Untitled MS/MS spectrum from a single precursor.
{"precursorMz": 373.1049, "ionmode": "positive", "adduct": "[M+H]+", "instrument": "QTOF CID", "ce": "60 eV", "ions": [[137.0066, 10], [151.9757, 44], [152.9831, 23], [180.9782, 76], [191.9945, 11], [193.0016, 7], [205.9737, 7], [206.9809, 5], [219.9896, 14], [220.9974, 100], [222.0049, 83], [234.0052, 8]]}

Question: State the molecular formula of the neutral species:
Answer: C19H20N2O2S2
Question: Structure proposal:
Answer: O(CC(=O)NC(C1CC1)C1CC1)c1cc2sc(C)nc2c2sccc12
